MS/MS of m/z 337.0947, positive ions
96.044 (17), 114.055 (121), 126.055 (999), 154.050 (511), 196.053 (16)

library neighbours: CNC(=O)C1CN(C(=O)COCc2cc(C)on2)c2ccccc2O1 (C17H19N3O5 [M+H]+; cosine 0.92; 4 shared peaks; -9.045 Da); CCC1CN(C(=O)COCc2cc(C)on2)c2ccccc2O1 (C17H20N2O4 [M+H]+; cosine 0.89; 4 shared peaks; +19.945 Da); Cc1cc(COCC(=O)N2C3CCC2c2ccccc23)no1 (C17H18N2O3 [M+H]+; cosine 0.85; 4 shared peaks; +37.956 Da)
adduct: [M+H]+
formula: C16H17ClN2O4
smiles: Cc1cc(COCC(=O)N2CC(C)Oc3ccc(Cl)cc32)no1
instrument: Orbitrap ID-X
collision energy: NCE 20
